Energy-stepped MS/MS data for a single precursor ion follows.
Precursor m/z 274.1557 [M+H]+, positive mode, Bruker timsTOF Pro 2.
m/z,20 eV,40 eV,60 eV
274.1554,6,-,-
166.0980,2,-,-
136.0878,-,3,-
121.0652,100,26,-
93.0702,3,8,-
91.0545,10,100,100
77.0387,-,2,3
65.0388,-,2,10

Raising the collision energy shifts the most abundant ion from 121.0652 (C8H9O+) to 91.0545 (C7H7+).
Formula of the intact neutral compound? C15H19N3O2. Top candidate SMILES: COc1ccccc1CN(CCO)c1nccc(C)n1.
